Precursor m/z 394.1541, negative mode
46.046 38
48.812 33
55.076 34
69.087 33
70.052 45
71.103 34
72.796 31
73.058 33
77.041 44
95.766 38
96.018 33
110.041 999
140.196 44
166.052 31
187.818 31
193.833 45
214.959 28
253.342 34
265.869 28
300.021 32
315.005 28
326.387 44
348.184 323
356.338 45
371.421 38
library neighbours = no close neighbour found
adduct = [M-H]-
formula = C20H21F4N3O
fragments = 110.041 C6H5FN-
smiles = O=C(Nc1ccc(F)cc1)C(NC1CCN(CC(F)(F)F)C1)c1ccccc1
instrument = Bruker timsTOF Pro 2
collision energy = 40 eV
ccs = 202.8
